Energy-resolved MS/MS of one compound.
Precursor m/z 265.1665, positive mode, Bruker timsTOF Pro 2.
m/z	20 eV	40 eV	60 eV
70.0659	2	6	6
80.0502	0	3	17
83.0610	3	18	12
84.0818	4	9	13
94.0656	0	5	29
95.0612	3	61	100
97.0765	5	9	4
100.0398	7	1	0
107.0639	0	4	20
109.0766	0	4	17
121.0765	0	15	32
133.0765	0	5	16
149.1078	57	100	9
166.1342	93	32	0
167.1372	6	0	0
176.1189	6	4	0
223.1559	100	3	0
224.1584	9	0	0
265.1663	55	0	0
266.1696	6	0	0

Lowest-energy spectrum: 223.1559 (C11H19N4O+) on top. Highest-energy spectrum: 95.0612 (C5H7N2+) on top.
Q: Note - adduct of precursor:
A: [M+H]+
Q: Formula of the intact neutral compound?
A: C13H20N4O2
Q: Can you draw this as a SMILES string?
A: n1ccc(C2CCCCN2C(=O)CNC(C)=O)n1C
Q: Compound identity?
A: N-{2-[2-(1-methyl-1H-pyrazol-5-yl)piperidin-1-yl]-2-oxoethyl}acetamide
